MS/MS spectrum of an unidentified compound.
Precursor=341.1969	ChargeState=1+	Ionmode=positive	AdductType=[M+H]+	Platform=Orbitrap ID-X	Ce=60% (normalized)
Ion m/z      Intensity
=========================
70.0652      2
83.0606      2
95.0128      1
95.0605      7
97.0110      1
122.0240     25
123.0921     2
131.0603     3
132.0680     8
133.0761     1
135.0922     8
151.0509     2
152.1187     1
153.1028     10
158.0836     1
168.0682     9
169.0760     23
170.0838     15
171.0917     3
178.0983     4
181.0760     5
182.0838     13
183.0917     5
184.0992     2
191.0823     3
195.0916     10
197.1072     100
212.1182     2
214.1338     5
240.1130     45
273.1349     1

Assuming [M+H]+, what neutral mass results? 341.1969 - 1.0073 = 340.1896 Da.
18 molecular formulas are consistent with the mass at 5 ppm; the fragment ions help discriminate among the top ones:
C9H22F2N10O2 +0.3 ppm, 74%
C19H24N4O2 -0.9 ppm, 95%
C11H28N6O4S +1.0 ppm, 60%
C10H26FN8O2P -1.2 ppm, 86%
C12H21FN10O +3.6 ppm, 75%
Given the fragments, C19H24N4O2 is the most plausible formula (-0.9 ppm; RDBE 10).
What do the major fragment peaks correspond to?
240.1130 C14H14N3O+, loss of C5H11NO
197.1072 C13H13N2+, loss of C6H12N2O2
182.0838 C12H10N2+, loss of C7H15N2O2
170.0838 C11H10N2+, loss of C8H15N2O2
169.0760 C11H9N2+, loss of C8H16N2O2
153.1028 C8H13N2O+, loss of C11H12N2O
122.0240 C6H4NO2+, loss of C13H21N3
Substructure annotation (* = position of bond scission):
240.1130 *C(=O)N1CCC(c2ccc3cccnc3n2)CC1
197.1072 *CCC(CC*)c1ccc2cccnc2n1
So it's O=C(NCC1CCCO1)N1CCC(c2ccc3cccnc3n2)CC1, which fits C19H24N4O2.
